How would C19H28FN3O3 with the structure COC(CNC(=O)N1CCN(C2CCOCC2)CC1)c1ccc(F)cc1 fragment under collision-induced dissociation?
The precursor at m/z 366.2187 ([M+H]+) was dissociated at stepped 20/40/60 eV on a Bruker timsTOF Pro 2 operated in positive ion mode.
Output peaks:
peak 87.0924 / 6 <C4H11N2+>, peak 99.0923 / 8 <C5H11N2+>, peak 153.1028 / 3, peak 171.1499 / 100 <C9H19N2O+>, peak 197.1289 / 3 <C10H17N2O2+>, peak 334.1932 / 7 <C18H25FN3O2+>
